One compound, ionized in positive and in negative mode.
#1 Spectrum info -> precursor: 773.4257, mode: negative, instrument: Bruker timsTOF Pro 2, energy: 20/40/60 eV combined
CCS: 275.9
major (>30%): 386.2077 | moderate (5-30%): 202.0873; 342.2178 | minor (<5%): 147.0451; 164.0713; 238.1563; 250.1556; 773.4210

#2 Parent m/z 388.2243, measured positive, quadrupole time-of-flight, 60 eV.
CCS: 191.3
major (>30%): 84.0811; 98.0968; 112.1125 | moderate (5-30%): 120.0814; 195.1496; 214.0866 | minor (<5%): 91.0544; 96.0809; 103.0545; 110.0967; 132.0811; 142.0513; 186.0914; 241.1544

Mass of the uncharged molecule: 387.2165 from 773.4257 as [2M-H]-; 387.2170 from 388.2243 as [M+H]+.
formula: C21H29N3O4
fragments: from the [M+H]+ precursor, 214.0866 C13H12NO2+, 120.0814 C8H10N+, 112.1125 C7H14N+, 98.0968 C6H12N+, 84.0811 C5H10N+
smiles: CCN1CCCC1CN1CC(C(=O)NC(Cc2ccccc2)C(=O)O)CC1=O
